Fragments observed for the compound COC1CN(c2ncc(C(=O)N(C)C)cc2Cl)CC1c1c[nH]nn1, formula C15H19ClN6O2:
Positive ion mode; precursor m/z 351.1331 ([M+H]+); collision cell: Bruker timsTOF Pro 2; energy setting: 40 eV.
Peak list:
high, above 30% of base peak | 80.050 [C5H6N+] 82.066 [C5H8N+] 92.050 108.069 [C6H8N2+] 112.076 155.002 [C6H4ClN2O+] 181.017 [C8H6ClN2O+] 189.023 [C10H6ClN2+] 207.032 [C10H8ClN2O+] 212.059 [C9H11ClN3O+] 218.049 [C11H9ClN3+] 224.060 [C10H11ClN3O+] 250.075 [C12H13ClN3O+] 262.075 [C13H13ClN3O+] 264.080
mid, 5-30% | 219.033 [C11H8ClN2O+]
